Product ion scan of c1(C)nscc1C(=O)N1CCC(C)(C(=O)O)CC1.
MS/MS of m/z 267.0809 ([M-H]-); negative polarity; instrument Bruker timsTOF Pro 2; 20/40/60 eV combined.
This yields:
267.081:999 223.091:60 182.065:849 98.006:113 83.966:24
